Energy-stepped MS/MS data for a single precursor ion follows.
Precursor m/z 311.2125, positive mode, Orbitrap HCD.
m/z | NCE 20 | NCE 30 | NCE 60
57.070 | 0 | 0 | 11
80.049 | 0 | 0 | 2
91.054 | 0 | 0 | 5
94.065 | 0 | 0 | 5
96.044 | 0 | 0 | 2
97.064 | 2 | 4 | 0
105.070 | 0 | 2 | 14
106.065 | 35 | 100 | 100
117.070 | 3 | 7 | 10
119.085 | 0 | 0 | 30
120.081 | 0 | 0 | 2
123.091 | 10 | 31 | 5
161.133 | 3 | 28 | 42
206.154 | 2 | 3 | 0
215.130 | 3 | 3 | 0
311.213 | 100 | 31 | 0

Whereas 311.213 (C20H27N2O+) is the most intense fragment under gentle conditions, 106.065 (C7H8N+) prevails under harsh ones.
{"adduct": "[M+H]+", "formula": "C20H26N2O", "smiles": "CC(C)Cc1ccc(C(C)C(=O)NCCc2ccccn2)cc1"}
